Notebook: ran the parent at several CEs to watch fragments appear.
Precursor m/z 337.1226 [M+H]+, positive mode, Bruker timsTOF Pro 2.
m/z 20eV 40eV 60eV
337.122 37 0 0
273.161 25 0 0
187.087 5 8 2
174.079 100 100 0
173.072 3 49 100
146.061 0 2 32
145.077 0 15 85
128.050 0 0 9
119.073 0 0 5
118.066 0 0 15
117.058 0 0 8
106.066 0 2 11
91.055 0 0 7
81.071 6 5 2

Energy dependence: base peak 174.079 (C10H10N2O+) at low CE -> 173.072 (C10H9N2O+) at high CE.
FRAGMENTS	174.079 C10H10N2O+; 173.072 C10H9N2O+; 146.061 C9H8NO+; 145.077 C9H9N2+; 118.066 C8H8N+; 106.066 C7H8N+
FORMULA	C16H20N2O4S
SMILES	Cc1ccc(NS(=O)(=O)CC2CCCCO2)cc1-c1ncco1
NAME	N-[4-methyl-3-(1,3-oxazol-2-yl)phenyl]-1-(oxan-2-yl)methanesulfonamide
